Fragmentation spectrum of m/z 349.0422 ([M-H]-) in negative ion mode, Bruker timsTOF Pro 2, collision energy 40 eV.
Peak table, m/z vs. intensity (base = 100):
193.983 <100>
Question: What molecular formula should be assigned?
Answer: C16H15ClN2O3S
Question: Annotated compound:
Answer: 1-[2-(4-chlorophenyl)-1,3-thiazole-4-carbonyl]piperidine-3-carboxylic acid
Question: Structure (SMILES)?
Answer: O=C(O)C1CCCN(C(=O)c2csc(-c3ccc(Cl)cc3)n2)C1
